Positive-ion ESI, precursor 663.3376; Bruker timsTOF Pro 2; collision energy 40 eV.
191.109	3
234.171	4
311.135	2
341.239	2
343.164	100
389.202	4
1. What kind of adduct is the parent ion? [2M+Na]+
2. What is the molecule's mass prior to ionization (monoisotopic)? 320.1736
3. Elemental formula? C17H24N2O4
4. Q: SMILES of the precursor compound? COCC1CC(OC)CN1C(=O)CCc1ccccc1C(N)=O
